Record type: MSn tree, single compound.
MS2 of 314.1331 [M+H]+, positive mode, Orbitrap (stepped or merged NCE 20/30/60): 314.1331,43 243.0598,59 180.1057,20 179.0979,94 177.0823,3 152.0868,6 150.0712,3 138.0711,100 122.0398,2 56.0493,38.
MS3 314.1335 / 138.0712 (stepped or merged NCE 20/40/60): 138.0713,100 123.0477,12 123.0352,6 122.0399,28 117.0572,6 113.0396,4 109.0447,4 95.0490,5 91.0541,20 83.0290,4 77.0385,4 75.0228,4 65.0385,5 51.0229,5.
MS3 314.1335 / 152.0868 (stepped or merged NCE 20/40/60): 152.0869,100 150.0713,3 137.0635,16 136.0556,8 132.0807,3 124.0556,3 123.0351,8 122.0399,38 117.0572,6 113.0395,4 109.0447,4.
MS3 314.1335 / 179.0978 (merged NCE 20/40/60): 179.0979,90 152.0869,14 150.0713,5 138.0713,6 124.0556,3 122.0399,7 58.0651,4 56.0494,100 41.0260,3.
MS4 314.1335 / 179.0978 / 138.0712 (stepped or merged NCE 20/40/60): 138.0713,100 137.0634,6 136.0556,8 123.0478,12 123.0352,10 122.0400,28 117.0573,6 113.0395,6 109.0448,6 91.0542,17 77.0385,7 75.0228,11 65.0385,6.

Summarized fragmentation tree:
C14H21FN3O2S+, minus C6H12N2O2S gives C8H9FN+
C14H21FN3O2S+, minus C5H10N2O2S gives C9H11FN+
C14H21FN3O2S+, minus C4H9NO2S gives C10H12FN2+, minus C2H3N gives C8H9FN+
formula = C14H20FN3O2S
smiles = O=S(=O)(N1CCCC1)N1CCN(c2ccccc2F)CC1
